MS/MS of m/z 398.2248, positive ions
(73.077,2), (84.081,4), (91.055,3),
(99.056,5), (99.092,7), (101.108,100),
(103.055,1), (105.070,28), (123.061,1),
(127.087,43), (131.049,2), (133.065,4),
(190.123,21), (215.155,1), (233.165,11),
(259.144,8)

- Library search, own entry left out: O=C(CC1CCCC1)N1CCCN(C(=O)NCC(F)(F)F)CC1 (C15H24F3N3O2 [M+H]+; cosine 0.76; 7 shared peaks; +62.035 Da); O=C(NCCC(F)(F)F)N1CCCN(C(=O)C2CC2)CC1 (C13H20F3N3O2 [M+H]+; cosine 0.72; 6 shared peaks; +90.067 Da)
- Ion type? [M+H]+
- Neutral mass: 397.2166
- Formulas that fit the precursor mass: C23H28FN3O2 (+2.4 ppm), C15H29F6N3O2 (+2.8 ppm), C15H29F2N5O5 (+9.7 ppm); 56 CHNOPSFCl formulas within 10 ppm
- Top-ranked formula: C23H28FN3O2
- What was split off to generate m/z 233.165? C9H8FNO
- Structural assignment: O=C(CCc1ccccc1)N1CCCN(C(=O)NCCc2ccc(F)cc2)CC1
- Instrument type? Bruker timsTOF Pro 2
- CE: 40 eV
- CCS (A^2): 189.3
